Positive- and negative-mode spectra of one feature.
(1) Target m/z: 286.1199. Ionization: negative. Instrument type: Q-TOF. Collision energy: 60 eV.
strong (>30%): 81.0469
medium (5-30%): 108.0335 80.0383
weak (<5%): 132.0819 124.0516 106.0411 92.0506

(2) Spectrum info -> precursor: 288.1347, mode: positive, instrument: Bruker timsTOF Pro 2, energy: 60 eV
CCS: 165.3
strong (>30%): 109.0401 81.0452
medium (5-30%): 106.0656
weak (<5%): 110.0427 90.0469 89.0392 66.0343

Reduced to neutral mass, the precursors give 287.1272 from 286.1199 as [M-H]-, 287.1274 from 288.1347 as [M+H]+.
1. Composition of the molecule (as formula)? C15H17N3O3
2. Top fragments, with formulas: from the [M+H]+ precursor, 109.0401 C5H5N2O+; 106.0656 C7H8N+; 90.0469 C7H6+; 81.0452 C4H5N2+
3. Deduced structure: Cc1nc(C(=O)Nc2ccc(CC(C)C(=O)O)cc2)c[nH]1
